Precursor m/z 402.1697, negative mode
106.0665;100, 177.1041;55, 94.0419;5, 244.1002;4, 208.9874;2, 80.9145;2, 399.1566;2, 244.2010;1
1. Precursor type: [M+Cl]-
2. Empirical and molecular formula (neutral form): C20H25N5O2
3. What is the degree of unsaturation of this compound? 11
4. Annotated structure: Cc1ccc(NC(=O)CN(C)C(=O)C2CCN(c3cnccn3)CC2)cc1
5. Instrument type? Bruker timsTOF Pro 2
6. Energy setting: 60 eV
7. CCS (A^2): 283.9
